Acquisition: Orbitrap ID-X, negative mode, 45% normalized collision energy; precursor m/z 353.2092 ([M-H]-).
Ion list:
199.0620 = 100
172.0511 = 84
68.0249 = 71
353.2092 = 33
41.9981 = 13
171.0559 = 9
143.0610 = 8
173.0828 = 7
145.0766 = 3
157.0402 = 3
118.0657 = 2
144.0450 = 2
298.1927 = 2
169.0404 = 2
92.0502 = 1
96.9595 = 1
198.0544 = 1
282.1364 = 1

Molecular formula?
C19H26N6O
Structure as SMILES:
N1(C2CCCN(C(=O)Nc3cccc(Cn4cncn4)c3)C2)CCCC1
